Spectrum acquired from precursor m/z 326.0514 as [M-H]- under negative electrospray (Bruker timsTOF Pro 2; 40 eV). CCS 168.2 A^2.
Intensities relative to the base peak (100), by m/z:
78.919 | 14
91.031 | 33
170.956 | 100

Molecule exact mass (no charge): 327.0582
Predicted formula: C13H18BrN3O2
Translate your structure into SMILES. CCC1(NC(=O)Nc2ccncc2Br)CCOCC1
